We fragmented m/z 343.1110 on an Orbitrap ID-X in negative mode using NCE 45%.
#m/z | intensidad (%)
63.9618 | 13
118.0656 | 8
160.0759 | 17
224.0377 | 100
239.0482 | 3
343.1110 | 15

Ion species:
[M-H]-
What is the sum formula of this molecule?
C18H20N2O3S
Structure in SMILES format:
CC(=O)N1CCc2cc(S(=O)(=O)NC(C)c3ccccc3)ccc21
